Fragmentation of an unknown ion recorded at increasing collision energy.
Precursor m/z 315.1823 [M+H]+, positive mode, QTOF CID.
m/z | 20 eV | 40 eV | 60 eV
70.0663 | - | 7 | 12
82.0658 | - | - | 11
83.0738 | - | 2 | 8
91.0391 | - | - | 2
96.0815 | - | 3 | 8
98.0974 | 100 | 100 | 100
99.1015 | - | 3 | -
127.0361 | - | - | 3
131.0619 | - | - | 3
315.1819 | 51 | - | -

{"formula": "C17H22N4O2", "smiles": "Cc1cc(C(=O)Nc2ccccc2NC2CCN(C)CC2)on1", "name": "3-methyl-N-{2-[(1-methylpiperidin-4-yl)amino]phenyl}-1,2-oxazole-5-carboxamide"}
